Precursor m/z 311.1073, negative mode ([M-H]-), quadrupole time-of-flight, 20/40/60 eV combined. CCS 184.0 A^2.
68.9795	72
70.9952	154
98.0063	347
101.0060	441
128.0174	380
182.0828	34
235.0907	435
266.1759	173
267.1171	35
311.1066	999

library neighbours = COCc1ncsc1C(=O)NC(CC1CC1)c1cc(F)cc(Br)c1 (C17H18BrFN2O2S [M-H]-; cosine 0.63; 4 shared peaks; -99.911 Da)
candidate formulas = C14H20N2O4S (+0.6 ppm), C7H17F5N6S (-3.1 ppm), C10H20N2O9 (-7.4 ppm), C12H19F3N2O2S (+8.5 ppm), C17H22ClFS (+9.9 ppm); 51 CHNOPSFCl formulas within 10 ppm
formula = C14H20N2O4S
smiles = COCc1ncsc1C(=O)NC1(C(=O)O)CCCCCC1
